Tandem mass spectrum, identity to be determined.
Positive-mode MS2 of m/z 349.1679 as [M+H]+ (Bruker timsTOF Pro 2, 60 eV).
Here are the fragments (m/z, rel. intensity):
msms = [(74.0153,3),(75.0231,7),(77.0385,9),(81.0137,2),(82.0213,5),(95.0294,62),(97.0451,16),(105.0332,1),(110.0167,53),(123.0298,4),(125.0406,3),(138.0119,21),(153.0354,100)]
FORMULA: C17H21FN4O3
SMILES: CCc1nc(CN2CCN(C(=O)c3cc(F)ccc3OC)CC2)no1
